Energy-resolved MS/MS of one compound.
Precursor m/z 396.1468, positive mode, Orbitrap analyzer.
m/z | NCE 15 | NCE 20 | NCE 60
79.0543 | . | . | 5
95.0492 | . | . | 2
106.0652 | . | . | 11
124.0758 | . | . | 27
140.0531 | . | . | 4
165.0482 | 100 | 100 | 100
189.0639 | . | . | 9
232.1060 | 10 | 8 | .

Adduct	[M+H]+
Fragments	232.1060 C10H13F3N3+; 165.0482 C8H9N2S+; 106.0652 C7H8N+
Formula	C18H20F3N5S
Smiles	N1(c2ccc(C(F)(F)F)cn2)CCN(C(=S)Nc2cc(C)cc(C)n2)CC1
